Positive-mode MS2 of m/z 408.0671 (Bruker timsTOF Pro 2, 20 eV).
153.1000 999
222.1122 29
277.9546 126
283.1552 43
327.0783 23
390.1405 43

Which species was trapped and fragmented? [M+Na]+
Which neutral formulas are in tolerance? C15H17ClFN5O2S (+0.9 ppm), C11H15F3N5O5P (+4.1 ppm), C14H14F2N5O4P (+7.1 ppm); 159 CHNOPSFCl formulas within 10 ppm
State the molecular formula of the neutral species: C15H17ClFN5O2S
Calculated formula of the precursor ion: C15H17ClFN5NaO2S+
Annotate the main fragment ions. 153.1000 C6H14N2NaO+
Moieties: alcohol; tertiary amine; urea; benzene ring; piperazine; aryl fluoride; aryl chloride
Propose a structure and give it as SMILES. O=C(Nc1nnc(-c2c(F)cccc2Cl)s1)N1CCN(CCO)CC1
What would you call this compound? N-[5-(2-chloro-6-fluorophenyl)-1,3,4-thiadiazol-2-yl]-4-(2-hydroxyethyl)piperazine-1-carboxamide
